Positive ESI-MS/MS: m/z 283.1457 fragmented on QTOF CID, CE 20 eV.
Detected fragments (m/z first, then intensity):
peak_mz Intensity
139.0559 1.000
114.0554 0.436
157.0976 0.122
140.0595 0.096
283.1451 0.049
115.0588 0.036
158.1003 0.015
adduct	[M+H]+
formula	C14H19FN2O3
smiles	COc1ccc(CN(C)C(=O)N2CCOCC2)cc1F
